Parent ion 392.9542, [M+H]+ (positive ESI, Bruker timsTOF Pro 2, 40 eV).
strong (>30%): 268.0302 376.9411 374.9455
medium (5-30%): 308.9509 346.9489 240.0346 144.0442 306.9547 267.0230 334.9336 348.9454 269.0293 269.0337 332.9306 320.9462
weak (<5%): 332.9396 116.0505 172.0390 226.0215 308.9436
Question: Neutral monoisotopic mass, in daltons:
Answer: 391.9466
Question: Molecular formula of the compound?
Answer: C15H9BrN2O4S
Question: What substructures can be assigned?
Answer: carboxylic acid, phenol, benzene ring, thiophene, pyrimidine, aryl bromide
Question: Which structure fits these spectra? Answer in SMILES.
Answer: c1cc(C=Cc2nc3sc(Br)cc3c(=O)[nH]2)cc(C(=O)O)c1O
